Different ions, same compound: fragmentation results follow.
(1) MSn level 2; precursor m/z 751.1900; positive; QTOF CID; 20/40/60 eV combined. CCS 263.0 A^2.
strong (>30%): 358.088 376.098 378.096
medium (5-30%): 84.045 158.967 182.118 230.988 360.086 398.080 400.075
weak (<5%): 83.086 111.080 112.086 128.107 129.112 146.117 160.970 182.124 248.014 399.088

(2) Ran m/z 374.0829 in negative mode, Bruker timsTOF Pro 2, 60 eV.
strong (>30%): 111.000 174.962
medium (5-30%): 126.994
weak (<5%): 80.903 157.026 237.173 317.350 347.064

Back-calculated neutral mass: 375.0914 from 751.1900 as [2M+H]+, 375.0902 from 374.0829 as [M-H]-.
Assigned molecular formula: C16H22ClNO5S. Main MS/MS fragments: from the [2M+H]+ precursor, 376.098 C16H23ClNO5S+, 358.088 C16H21ClNO4S+, 182.118 C10H16NO2+, 146.117 C7H16NO2+, 84.045 C4H6NO+. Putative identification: 3-(3-chlorobenzenesulfonyl)-N-{[4-(hydroxymethyl)oxan-4-yl]methyl}propanamide. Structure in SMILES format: O=C(CCS(=O)(=O)c1cccc(Cl)c1)NCC1(CO)CCOCC1.
